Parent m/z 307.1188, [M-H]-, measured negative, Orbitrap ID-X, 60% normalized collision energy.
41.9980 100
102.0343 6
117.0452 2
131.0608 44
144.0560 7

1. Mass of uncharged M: 308.1273
2. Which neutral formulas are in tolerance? C16H20O6 (+0.3 ppm), C10H13FN10O (+1.0 ppm), C17H16N4O2 (-4.1 ppm), C8H18FN8O2P (-4.4 ppm); 20 CHNOPSFCl formulas within 5 ppm
3. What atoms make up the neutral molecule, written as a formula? C17H16N4O2
4. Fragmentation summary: 144.0560 C8H6N3-; 131.0608 C8H7N2-; 102.0343 C7H4N-; 41.9980 CNO-
5. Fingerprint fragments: 41.9980 = cyanate
6. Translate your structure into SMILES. NC(=O)Cn1c(CNC(=O)c2ccccc2)nc2ccccc21
